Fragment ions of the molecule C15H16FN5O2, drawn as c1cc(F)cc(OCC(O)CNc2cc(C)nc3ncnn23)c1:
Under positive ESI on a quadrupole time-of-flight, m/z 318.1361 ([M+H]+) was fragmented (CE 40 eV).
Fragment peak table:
mz = 109.0515, 134.0603, 136.0753, 150.0788, 162.0812, 163.0867, 188.0940, 190.1101
I(rel) = 0.336, 0.657, 0.290, 0.436, 0.382, 1.000, 0.406, 0.715
Ion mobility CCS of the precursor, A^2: 171.0
